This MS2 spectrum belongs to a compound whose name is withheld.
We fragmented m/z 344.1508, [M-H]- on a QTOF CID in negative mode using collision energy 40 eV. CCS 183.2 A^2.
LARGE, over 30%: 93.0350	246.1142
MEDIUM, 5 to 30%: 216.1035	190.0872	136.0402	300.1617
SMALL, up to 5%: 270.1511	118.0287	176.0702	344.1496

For [M-H]- the neutral molecule weighs 344.1508 + 1.0073 = 345.1581.
Candidates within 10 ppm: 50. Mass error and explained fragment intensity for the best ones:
C12H23N7O3S -0.7 ppm, 100%
C19H23NO5 +1.3 ppm, 100%
C13H24N5O4P +4.3 ppm, 100%
C12H20FN7O4 +5.8 ppm, 100%
Result: C19H23NO5 (+1.3 ppm, RDBE 9). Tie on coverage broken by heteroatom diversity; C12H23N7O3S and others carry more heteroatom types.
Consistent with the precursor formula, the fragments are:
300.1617 C18H22NO3-, loss of carbon dioxide (CO2)
246.1142 C14H16NO3-, loss of C5H6O2
216.1035 C13H14NO2-, loss of C6H8O3
190.0872 C11H12NO2-, loss of C8H10O3
136.0402 C7H6NO2-, loss of C12H16O3
93.0350 C6H5O-, loss of C13H17NO4
Match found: C19H23NO5 / O=C(c1ccccc1OCC1CC1)N1CC2COCCC2(C(=O)O)C1
